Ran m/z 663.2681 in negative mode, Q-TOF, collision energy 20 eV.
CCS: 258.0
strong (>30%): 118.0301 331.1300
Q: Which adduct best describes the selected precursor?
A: [2M-H]-
Q: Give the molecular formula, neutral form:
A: C17H20N2O5
Q: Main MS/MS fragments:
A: 331.1300 C17H19N2O5-; 118.0301 C7H4NO-
Q: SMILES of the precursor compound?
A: CC(Oc1ccccc1C#N)C(=O)N(CC(=O)O)C1CCOCC1
